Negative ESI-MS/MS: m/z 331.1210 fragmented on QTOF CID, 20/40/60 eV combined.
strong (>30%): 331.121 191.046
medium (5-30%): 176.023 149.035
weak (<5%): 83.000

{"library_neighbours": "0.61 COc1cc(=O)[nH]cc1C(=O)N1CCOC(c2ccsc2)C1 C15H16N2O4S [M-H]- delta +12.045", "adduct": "[M-H]-", "candidate_formulas": "C16H17FN4O3 (-0.6 ppm), C10H25ClN4O4S (-0.7 ppm), C11H20F4N4OS (-3.4 ppm), C16H22F2O3S (+7.5 ppm), C12H21FN6S2 (+8.9 ppm); 64 CHNOPSFCl formulas within 10 ppm", "formula": "C16H17FN4O3", "fragments": "191.046 C9H7N2O3-, 176.023 C8H4N2O3-, 149.035 C7H5N2O2-", "smiles": "COc1cc(=O)[nH]cc1C(=O)N1CCN(c2cncc(F)c2)CC1"}
